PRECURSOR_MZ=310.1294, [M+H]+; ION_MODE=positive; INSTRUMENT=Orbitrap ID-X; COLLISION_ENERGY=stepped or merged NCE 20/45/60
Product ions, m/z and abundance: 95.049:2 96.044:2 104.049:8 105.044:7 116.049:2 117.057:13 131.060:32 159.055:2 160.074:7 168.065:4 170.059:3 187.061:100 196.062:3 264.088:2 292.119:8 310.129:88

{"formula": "C16H15N5O2", "smiles": "O=C(Nc1cn[nH]c1-c1ccccn1)c1noc2c1CCCC2"}
